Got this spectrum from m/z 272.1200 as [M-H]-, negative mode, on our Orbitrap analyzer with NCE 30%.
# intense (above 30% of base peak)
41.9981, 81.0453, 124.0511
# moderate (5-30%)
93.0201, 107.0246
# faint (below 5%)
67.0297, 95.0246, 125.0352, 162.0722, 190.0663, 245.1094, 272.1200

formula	C15H16FN3O
neutral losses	CHN (hydrogen cyanide) to 245.1094
diagnostic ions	41.9981 = cyanate
smiles	n1ccc(CC(=O)NC2CC2(C)c2ccc(F)cc2)[nH]1
